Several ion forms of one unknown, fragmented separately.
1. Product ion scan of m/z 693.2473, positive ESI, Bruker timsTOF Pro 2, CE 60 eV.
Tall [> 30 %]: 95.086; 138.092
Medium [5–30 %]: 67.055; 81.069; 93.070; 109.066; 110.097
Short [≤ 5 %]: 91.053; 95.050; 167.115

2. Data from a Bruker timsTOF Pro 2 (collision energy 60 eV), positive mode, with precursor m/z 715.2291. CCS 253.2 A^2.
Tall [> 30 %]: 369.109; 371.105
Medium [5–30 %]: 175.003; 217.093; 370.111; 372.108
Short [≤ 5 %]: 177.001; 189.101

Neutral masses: 346.1200 from 693.2473 as [2M+H]+, 346.1199 from 715.2291 as [2M+Na]+.
Assigned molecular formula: C17H19ClN4O2
Q: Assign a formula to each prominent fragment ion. from the [2M+Na]+ precursor, 369.109 C17H19ClN4NaO2+, 189.101 C9H14N2NaO+
Which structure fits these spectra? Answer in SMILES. c1ccc(-c2noc(CNC(=O)N3CCC4(CCC4)C3)n2)cc1Cl
